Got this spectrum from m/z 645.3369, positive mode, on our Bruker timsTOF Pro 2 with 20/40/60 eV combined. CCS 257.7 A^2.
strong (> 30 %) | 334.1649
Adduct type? [2M+Na]+. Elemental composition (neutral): C17H21N5O. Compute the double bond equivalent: 10.
